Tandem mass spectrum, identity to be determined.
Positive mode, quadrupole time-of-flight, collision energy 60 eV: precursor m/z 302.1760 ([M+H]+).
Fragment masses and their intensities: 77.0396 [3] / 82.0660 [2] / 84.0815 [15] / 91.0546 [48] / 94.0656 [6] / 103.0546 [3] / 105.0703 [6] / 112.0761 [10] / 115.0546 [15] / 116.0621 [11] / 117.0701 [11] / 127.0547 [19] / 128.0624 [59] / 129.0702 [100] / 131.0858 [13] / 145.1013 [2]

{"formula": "C18H23NO3", "groups": "carboxylic acid; amide; benzene ring; piperidine", "smiles": "O=C(O)C1CCN(C(=O)CC2CCc3ccccc3C2)CC1"}
